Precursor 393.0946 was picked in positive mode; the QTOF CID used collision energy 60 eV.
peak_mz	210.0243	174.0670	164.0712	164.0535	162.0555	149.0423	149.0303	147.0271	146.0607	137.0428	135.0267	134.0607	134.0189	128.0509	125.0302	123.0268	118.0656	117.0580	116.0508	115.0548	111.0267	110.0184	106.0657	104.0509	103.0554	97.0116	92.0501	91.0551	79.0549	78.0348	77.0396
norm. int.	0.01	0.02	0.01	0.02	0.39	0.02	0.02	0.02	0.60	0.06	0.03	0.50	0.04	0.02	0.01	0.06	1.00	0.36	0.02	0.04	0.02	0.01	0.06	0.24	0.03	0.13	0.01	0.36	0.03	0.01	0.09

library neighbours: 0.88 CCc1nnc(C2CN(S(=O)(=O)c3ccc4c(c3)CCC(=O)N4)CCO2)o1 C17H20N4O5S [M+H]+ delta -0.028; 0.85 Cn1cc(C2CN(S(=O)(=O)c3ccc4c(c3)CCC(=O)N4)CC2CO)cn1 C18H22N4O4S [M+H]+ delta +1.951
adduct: [M+H]+
candidate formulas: C18H20N2O4S2 (+2.2 ppm), C12H22F2N2O6S2 (-3.6 ppm), C19H19ClFN2O2P (+4.2 ppm); 196 CHNOPSFCl formulas within 10 ppm
formula: C18H20N2O4S2
fragments: 146.0607 C9H8NO+; 134.0607 C8H8NO+; 118.0656 C8H8N+
groups: lactam, alcohol, sulfonamide, benzene ring, pyrrolidine, thiophene
smiles: O=C1CCc2cc(S(=O)(=O)N3CC(CO)C(c4ccsc4)C3)ccc2N1
name: 6-{[3-(hydroxymethyl)-4-(thiophen-3-yl)pyrrolidin-1-yl]sulfonyl}-1,2,3,4-tetrahydroquinolin-2-one
